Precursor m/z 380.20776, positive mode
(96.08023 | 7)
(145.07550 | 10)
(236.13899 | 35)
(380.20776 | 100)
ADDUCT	[M+H]+
FORMULA	C21H25N5O2
FRAGMENTS	236.13899 C12H18N3O2+, 145.07550 C9H9N2+, 96.08023 C6H10N+
SMILES	c1ccccc1-c1nccn1CC1CC(O)C(NC(=O)Cc2cc(C)[nH]n2)C1
INSTRUMENT	Orbitrap ID-X
COLLISION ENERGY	20% (normalized)
